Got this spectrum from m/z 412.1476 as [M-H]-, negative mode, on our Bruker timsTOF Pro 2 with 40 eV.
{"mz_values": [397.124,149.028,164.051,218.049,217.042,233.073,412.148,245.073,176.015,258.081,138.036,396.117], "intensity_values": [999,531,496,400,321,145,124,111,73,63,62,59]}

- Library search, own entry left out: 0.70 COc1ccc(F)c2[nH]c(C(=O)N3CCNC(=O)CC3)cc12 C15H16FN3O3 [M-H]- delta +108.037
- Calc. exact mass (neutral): 413.1551
- Give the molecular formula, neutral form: C22H21F2N3O3
- What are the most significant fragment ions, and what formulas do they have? 397.124 C21H17F2N3O3-, 233.073 C12H10FN2O2-, 217.042 C11H6FN2O2-, 164.051 C9H7FNO-, 149.028 C8H4FNO-
- List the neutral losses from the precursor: CH3 (a methyl radical) to 397.124
- Which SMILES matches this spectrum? COc1ccc(F)c2[nH]c(C(=O)N3CCCN(C(=O)c4cccc(F)c4)CC3)cc12
